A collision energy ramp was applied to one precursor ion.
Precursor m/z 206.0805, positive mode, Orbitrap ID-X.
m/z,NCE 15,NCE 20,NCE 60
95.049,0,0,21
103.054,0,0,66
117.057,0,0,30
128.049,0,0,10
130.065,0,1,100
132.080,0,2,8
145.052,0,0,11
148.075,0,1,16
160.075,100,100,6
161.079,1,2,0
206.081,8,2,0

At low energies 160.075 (C10H10NO+) dominates the spectrum; 130.065 (C9H8N+) does so at high energies.
Adduct: [M+H]+
Fragments: 160.075 C10H10NO+, 148.075 C9H10NO+, 145.052 C9H7NO+, 130.065 C9H8N+, 117.057 C8H7N+
Formula: C11H11NO3
Name: 2-(4-methoxy-1H-indol-3-yl)acetic Acid
Smiles: COc1cccc2[nH]cc(CC(=O)O)c12
